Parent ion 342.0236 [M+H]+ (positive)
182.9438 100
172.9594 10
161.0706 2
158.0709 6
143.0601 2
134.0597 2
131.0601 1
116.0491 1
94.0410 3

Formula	C16H12BrN3O
Groups	amide, benzene ring, pyrazole, aryl bromide
Smiles	O=C(Nc1ccc(-c2ccn[nH]2)cc1)c1ccc(Br)cc1
Instrument	Orbitrap ID-X
Collision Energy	NCE 60
